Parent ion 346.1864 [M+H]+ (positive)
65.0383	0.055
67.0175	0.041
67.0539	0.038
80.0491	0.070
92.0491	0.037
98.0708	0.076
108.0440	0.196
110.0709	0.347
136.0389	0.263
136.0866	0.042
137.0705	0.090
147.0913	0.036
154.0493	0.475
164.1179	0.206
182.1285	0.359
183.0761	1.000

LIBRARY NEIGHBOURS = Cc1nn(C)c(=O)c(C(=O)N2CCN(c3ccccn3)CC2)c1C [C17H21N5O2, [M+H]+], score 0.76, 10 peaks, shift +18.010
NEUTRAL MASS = 345.1801
FORMULA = C17H23N5O3
SMILES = Cc1nn(C)c(=O)c(C(=O)Nc2cc(C3CCCOC3)nn2C)c1C
INSTRUMENT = Orbitrap ID-X
COLLISION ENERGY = NCE 60
